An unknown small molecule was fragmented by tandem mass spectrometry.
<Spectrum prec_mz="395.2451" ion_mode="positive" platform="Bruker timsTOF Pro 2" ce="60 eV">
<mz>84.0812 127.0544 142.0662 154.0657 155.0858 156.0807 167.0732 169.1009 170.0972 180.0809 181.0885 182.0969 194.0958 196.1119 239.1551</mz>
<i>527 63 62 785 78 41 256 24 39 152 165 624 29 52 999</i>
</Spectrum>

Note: [M+H]+ assumed; M = 395.2451 - 1.0073 = 394.2378 Da.
46 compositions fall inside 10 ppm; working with C23H30N4O2 (+2.4 ppm; RDBE 11).
What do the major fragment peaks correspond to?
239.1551 C16H19N2+, loss of C7H12N2O2
182.0969 C13H12N+, loss of C10H19N3O2
181.0885 C13H11N+, loss of C10H20N3O2
180.0809 C13H10N+, loss of C10H21N3O2
167.0732 C12H9N+, loss of C11H22N3O2
154.0657 C11H8N+, loss of C12H23N3O2
84.0812 C5H10N+, loss of C18H21N3O2; tetrahydropyridinium (piperidine type)
Our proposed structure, CC(=O)N1CCN(C(=O)C(C)N2CCC(c3cccc4cnccc34)CC2)CC1, matches the formula C23H30N4O2.
This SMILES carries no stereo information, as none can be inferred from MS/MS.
